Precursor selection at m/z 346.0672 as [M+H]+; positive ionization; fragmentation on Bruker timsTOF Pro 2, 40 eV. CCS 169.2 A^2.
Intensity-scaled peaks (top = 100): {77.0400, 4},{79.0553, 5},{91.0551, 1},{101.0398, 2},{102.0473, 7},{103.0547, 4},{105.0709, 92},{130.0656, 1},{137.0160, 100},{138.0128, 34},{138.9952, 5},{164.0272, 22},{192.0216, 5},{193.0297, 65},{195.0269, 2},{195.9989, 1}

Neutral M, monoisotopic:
345.0590
What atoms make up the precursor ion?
C18H17ClNO2S+
Product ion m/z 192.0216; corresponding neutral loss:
C8H10OS
Signature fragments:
77.0400 = phenyl
Suggest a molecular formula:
C18H16ClNO2S
Structural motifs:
benzene ring; aryl chloride
Top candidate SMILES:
Cc1cccc(CS(=O)Cc2coc(-c3ccccc3Cl)n2)c1
